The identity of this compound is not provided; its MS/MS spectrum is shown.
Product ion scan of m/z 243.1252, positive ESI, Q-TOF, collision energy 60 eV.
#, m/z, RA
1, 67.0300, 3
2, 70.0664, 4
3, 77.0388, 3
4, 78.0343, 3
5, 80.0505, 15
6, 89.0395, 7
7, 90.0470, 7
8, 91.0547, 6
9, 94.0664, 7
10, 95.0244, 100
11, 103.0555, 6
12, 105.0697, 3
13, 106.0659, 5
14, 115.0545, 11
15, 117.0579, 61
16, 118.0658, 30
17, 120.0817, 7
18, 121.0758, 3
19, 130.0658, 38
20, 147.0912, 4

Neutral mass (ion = [M+H]+): 243.1252 - 1.0073 = 242.1179 Da.
Formula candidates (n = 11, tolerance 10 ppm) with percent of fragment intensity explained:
C10H15FN4O2 +0.1 ppm, 85%
C11H19N2O2P -2.0 ppm, 85%
C5H16ClFN8 +3.6 ppm, 59%
C13H14N4O +4.8 ppm, 100%
C10H18N4OS -9.1 ppm, 85%
Result: C13H14N4O explains the most MS/MS signal at +4.8 ppm, RDBE 9.
Fragments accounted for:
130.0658 C9H8N+, loss of C4H7N3O
118.0658 C8H8N+, loss of C5H7N3O
117.0579 C8H7N+, loss of C5H8N3O
95.0244 C4H3N2O+, loss of C9H12N2
80.0505 C5H6N+, loss of C8H9N3O
Which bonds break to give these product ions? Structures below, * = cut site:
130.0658 *CCCC(*)c1cccnc1
118.0658 *CCC(*)c1cccnc1
117.0579 *CCC(*)c1cccnc1
95.0244 *C(=O)c1cnc[nH]1
Pretty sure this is 3-[1-(1H-imidazole-5-carbonyl)pyrrolidin-2-yl]pyridine, C13H14N4O, SMILES O=C(c1cnc[nH]1)N1CCCC1c1cccnc1.
